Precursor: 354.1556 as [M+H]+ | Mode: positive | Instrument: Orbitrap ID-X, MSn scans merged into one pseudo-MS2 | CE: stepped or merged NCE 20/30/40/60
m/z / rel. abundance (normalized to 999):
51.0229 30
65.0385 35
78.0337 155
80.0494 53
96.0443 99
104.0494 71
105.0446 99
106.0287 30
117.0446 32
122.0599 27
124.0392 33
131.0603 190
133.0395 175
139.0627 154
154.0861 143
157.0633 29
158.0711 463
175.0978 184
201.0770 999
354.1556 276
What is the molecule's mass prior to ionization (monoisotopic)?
353.1488
What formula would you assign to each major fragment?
201.0770 C10H9N4O+, 175.0978 C9H11N4+, 158.0711 C9H8N3+, 154.0861 C8H12NO2+, 139.0627 C7H9NO2+, 133.0395 C7H5N2O+, 131.0603 C8H7N2+, 78.0337 C5H4N+
Product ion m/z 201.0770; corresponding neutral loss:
C8H11NO2
Elemental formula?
C18H19N5O3
Structure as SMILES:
C(=O)(NCc1cccnc1-n1ccnc1)Nc1cc(OC)ccc1OC
